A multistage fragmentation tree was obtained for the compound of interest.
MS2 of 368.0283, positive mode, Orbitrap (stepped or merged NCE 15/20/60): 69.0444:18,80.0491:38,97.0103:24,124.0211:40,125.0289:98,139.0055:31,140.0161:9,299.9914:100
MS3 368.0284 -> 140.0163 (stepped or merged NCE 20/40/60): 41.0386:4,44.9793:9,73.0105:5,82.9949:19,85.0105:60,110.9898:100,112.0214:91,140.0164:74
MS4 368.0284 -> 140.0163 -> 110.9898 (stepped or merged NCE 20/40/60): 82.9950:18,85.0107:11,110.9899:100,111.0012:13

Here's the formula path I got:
C15H15ClN3O2S2+ -(C9H9ClN2OS)-> C6H6NOS+ -(CH3N)-> C5H3OS+
adduct	[M+H]+
formula	C15H14ClN3O2S2
smiles	O=S(=O)(NCC(c1ccsc1)n1cccn1)c1ccccc1Cl
